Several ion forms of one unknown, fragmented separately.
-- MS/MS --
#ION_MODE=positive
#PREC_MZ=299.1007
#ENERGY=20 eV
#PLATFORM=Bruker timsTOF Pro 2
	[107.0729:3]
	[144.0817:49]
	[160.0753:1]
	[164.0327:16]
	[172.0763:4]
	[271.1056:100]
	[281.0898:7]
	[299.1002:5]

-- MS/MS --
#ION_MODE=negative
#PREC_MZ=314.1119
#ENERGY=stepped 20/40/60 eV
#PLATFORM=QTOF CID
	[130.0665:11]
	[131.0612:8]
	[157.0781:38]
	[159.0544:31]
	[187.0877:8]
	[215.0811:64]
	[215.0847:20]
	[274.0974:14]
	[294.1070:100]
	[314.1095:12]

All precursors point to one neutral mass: 315.1200 from 299.1007 as [M+H-NH3]+; 315.1192 from 314.1119 as [M-H]-.
{"formula": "C14H16F3N3O2", "fragments": "from the [M-H]- precursor, 294.1070 C14H14F2N3O2-; 274.0974 C14H13FN3O2-; 215.0847 C12H11N2O2-; 215.0811 C10H10F3N2-; 159.0544 C9H7N2O-", "smiles": "Cc1cccc(NC2CCN(CC(F)(F)F)C2=O)c1C(N)=O", "name": "2-methyl-6-{[2-oxo-1-(2,2,2-trifluoroethyl)pyrrolidin-3-yl]amino}benzamide"}
